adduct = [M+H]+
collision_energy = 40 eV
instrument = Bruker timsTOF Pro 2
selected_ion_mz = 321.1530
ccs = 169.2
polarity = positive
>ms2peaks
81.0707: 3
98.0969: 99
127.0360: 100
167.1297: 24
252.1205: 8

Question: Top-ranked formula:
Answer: C16H18F2N4O
Question: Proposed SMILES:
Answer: O=C(Cc1c(F)cccc1F)N1CCCC(Cn2cncn2)C1
